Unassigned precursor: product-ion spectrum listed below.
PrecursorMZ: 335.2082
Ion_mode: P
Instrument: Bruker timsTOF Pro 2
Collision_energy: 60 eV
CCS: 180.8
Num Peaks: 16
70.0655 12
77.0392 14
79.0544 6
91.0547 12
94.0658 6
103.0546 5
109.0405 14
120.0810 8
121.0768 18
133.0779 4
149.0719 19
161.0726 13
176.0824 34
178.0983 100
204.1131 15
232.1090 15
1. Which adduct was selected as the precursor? [M+H]+
2. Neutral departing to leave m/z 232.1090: C5H13NO
3. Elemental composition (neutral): C17H26N4O3
4. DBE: 7
5. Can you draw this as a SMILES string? CC(OC1CCCC1)C(=O)N1CCCC(c2cc(C(N)=O)[nH]n2)C1
